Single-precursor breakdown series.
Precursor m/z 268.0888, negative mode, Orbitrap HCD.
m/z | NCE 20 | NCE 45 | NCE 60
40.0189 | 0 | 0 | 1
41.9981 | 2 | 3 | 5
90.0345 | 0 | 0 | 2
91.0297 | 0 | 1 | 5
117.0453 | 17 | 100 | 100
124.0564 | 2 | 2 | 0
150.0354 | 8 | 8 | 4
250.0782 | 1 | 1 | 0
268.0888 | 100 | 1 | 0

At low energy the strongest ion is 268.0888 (C15H11FN3O-), but at high energy 117.0453 (C7H5N2-) outgrows it.
1. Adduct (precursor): [M-H]-
2. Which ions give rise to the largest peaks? 117.0453 C7H5N2-
3. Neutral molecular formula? C15H12FN3O
4. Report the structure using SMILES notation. c12ccc(C(=O)Nc3ccc(F)cc3C)cn1ccn2
